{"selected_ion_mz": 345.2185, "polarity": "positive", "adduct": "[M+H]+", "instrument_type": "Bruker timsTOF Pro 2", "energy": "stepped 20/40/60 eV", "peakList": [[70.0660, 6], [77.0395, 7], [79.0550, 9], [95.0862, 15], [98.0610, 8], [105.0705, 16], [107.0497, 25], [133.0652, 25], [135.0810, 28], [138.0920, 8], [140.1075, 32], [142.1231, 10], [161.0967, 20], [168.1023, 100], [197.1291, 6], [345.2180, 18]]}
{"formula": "C20H28N2O3", "smiles": "CCOc1ccc(C2CC2NC(=O)N2CCC(C3CCOC3)C2)cc1"}
